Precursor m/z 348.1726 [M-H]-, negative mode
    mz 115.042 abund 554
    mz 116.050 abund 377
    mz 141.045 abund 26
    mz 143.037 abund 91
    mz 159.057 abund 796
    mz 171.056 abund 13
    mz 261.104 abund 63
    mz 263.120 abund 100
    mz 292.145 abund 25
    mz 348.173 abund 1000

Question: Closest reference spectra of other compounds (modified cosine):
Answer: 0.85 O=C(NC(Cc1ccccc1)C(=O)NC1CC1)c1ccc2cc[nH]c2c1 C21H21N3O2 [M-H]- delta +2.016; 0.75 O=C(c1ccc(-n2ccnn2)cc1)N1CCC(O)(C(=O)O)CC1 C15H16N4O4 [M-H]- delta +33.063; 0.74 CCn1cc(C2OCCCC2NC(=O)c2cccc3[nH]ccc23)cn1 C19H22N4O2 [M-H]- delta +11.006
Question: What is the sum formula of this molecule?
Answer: C21H23N3O2
Question: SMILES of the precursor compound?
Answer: O=C(NCc1ccccc1CN1CCC(O)C1)c1cccc2[nH]ccc12
Question: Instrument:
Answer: Bruker timsTOF Pro 2
Question: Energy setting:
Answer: 40 eV
Question: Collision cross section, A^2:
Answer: 181.2
